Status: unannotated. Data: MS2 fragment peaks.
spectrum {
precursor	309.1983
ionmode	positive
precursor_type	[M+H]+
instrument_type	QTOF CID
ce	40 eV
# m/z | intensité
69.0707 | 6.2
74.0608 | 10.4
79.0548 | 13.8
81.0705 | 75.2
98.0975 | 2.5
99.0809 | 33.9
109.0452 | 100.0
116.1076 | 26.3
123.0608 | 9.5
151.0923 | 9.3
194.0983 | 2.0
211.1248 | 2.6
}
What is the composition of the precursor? C17H26FN2O2+. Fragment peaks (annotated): 151.0923 C10H12F+; 123.0608 C8H8F+; 116.1076 C6H14NO+; 109.0452 C7H6F+; 99.0809 C6H11O+; 81.0705 C6H9+; 74.0608 C3H8NO+; 69.0707 C5H9+. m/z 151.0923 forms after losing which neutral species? C7H14N2O2. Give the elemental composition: C17H25FN2O2. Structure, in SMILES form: CC1CC(NC(=O)NCC(C)(C)c2cccc(F)c2)CCO1.
